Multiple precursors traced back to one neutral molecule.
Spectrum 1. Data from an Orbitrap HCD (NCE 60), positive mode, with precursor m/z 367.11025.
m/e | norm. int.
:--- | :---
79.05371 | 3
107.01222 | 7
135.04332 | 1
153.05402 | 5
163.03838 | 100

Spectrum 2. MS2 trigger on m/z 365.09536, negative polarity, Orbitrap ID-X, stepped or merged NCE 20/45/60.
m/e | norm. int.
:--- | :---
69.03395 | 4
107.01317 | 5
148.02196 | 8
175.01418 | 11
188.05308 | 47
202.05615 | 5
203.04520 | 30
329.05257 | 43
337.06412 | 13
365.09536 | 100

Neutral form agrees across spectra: 366.1030 from 367.11025 as [M+H]+; 366.1026 from 365.09536 as [M-H]-.
- What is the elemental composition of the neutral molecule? C20H18N2O3S
- Which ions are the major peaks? from the [M+H]+ precursor, 163.03838 C9H7O3+; 107.01222 C6H3O2+
- Putative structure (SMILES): Cc1ccc(-c2csc(NC(=O)c3ccc4c(c3)OCCO4)n2)c(C)c1
